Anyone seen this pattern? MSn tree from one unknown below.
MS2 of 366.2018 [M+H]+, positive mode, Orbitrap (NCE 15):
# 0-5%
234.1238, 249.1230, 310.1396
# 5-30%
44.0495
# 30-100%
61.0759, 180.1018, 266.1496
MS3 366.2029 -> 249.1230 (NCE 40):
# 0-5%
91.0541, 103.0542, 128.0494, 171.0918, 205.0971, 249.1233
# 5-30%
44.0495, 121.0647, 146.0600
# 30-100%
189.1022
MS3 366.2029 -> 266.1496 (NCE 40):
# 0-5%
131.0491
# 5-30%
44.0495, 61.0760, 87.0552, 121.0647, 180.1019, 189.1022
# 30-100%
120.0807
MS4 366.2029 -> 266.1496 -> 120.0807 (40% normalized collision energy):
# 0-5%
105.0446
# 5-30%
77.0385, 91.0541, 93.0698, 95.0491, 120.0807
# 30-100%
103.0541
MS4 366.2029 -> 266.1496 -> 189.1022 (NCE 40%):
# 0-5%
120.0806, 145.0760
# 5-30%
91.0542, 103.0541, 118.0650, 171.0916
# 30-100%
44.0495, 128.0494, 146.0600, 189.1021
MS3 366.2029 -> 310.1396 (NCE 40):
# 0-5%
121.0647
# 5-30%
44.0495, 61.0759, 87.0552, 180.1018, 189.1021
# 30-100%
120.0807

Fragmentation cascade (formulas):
C18H28N3O5+ -(C5H11NO2)-> C13H17N2O3+
C18H28N3O5+ -(C5H8O2)-> C13H20N3O3+ -(C5H10N2O3)-> C8H10N+
C18H28N3O5+ -(C5H8O2)-> C13H20N3O3+ -(C2H7NO2)-> C11H13N2O+
C18H28N3O5+ -(C4H8)-> C14H20N3O5+
Question: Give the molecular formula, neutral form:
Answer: C18H27N3O5
Question: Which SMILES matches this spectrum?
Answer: COC(=O)C(Cc1ccccc1)NC(=O)NCCNC(=O)OC(C)(C)C
